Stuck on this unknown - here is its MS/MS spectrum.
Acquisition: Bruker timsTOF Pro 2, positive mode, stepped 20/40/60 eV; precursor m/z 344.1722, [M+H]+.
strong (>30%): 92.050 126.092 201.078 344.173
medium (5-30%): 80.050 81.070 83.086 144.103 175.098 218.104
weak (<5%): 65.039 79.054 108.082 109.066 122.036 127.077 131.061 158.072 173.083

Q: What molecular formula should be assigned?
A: C17H21N5O3
Q: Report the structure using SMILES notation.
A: O=C(Nc1cnn(Cc2cccnc2)c1)NC1CCC(C(=O)O)CC1
Q: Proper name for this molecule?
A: 4-[({1-[(pyridin-3-yl)methyl]-1H-pyrazol-4-yl}carbamoyl)amino]cyclohexane-1-carboxylic acid
